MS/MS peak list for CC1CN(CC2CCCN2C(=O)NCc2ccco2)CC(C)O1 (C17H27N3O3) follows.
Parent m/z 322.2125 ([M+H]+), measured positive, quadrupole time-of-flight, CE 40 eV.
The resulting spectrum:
81.0333:94 84.0805:100 112.0754:3 116.1074:6 128.1074:3 199.1811:8 207.1130:16 225.1597:4
Collision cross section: 178.2
